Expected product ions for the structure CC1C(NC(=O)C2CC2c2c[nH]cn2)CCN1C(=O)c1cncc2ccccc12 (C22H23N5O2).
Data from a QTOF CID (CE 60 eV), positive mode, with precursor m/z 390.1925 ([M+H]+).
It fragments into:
- Minor (<5%): 101.039 130.066 [C9H8N+] 146.061 [C9H8NO+] 158.060 [C10H8NO+] 256.146 [C15H18N3O+]
- Intermediate (5-30%): 80.050 [C5H6N+] 107.061 [C6H7N2+] 135.056 [C7H7N2O+]
- Dominant (>30%): 128.050 [C9H6N+] 156.045 [C10H6NO+]
